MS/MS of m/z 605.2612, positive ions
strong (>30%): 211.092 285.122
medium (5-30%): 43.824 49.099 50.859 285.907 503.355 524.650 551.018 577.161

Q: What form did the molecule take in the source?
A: [2M+H]+
Q: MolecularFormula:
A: C16H18N2O4
Q: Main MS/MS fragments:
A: 285.122 C16H17N2O3+
Q: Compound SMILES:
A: c1(NC(=O)c2ccc(C)[nH]c2=O)cc(OC)c(OC)cc1C
Q: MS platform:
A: Bruker timsTOF Pro 2
Q: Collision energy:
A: 60 eV
Q: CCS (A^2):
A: 227.3
